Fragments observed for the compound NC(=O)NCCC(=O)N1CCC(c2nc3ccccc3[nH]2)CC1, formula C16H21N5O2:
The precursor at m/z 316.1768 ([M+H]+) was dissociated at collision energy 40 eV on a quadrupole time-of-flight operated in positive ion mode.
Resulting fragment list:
mz          norm. int.  ion
===================================
96.081      6           C6H10N+
119.061     7           C7H7N2+
185.108     18          C12H13N2+
200.119     12          C12H14N3+
202.134     88          C12H16N3+
244.144     8           C14H18N3O+
256.145     100         C15H18N3O+
299.151     9           C16H19N4O2+
Collision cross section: 170.7
